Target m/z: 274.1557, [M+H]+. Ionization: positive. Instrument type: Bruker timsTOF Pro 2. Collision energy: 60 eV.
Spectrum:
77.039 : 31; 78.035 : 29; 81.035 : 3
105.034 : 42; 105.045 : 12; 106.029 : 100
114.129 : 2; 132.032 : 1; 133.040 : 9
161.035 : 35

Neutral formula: C15H19N3O2
functional_groups: amide; piperidine; furan; pyrazole
Elucidated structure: CC1CC(C)CN(C(=O)c2cc(-c3ccco3)[nH]n2)C1
Name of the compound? 1-[5-(furan-2-yl)-1H-pyrazole-3-carbonyl]-3,5-dimethylpiperidine
